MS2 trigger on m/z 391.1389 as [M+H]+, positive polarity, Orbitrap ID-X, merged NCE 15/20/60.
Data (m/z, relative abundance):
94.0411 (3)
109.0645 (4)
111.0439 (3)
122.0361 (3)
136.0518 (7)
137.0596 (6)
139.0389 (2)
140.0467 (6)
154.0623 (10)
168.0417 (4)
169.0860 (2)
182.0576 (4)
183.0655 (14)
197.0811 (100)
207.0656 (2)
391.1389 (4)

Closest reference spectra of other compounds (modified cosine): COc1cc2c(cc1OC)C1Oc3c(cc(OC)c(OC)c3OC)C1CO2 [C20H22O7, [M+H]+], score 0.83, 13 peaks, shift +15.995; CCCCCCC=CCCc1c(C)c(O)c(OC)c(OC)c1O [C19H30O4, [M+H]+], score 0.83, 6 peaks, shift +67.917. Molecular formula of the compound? C20H22O8. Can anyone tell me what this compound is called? challenge-224. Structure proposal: COc1cc2c(c(OC)c1OC)OCC1c3cc(O)c(OC)c(OC)c3OC21.
